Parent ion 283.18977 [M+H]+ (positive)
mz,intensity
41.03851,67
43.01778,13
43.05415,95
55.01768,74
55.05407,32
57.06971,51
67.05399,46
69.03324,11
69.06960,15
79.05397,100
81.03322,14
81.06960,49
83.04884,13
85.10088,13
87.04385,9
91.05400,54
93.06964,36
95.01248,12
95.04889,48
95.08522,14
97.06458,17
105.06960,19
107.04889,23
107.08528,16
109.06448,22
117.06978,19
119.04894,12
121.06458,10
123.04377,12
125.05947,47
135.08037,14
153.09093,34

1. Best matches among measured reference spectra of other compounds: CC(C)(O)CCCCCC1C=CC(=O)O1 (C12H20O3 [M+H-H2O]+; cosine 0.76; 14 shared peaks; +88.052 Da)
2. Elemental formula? C16H26O4
3. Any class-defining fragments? 57.06971 = butyl cation
4. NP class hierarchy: Polyketides; Meroterpenoids
5. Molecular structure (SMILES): CCCCCCC(O)C1CCC2=C(O1)C(O)CCC2=O
6. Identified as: Koninginin E
7. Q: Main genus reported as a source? Hypocrea
8. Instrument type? Orbitrap ID-X
9. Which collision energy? NCE 60
